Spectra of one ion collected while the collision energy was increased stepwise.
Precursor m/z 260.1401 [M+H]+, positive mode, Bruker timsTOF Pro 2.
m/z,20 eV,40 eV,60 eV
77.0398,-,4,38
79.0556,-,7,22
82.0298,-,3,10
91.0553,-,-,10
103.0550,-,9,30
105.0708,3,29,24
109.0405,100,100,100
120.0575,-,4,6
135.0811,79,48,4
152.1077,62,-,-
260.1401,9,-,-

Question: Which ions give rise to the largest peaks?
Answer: 152.1077 C9H14NO+; 135.0811 C9H11O+; 109.0405 C5H5N2O+; 105.0708 C8H9+; 103.0550 C8H7+; 91.0553 C7H7+; 79.0556 C6H7+; 77.0398 C6H5+
Question: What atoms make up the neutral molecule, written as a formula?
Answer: C14H17N3O2
Question: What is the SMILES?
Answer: COc1ccccc1CCNC(=O)c1cn[nH]c1C
